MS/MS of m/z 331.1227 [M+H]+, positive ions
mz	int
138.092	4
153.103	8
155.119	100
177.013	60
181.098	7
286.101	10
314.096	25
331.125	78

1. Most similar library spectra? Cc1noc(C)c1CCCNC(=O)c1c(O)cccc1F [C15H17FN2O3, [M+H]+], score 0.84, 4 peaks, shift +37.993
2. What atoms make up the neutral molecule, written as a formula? C16H18N4O2S
3. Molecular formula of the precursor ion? C16H19N4O2S+
4. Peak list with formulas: 314.096 C16H16N3O2S+; 177.013 C8H5N2OS+; 155.119 C8H15N2O+
5. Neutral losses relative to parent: H3N (ammonia) to 314.096
6. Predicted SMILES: c1sccc1-c1n[nH]cc1C(=O)N1CC2CCCC2(C(N)=O)C1
7. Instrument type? Bruker timsTOF Pro 2
8. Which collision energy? 20 eV
9. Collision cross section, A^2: 173.3
